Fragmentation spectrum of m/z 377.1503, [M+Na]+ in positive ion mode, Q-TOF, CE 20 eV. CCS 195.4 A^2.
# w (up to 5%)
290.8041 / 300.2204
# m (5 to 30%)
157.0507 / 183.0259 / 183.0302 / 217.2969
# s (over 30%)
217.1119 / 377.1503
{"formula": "C18H19FN6O", "fragments": "217.1119 C11H15FN2Na+, 183.0302 C9H3N4O+, 183.0259 C7H4N4NaO+", "rdbe": "12", "smiles": "n1c(NC(=O)NC2CCCN(c3ccccc3F)C2)nn2ccccc12"}
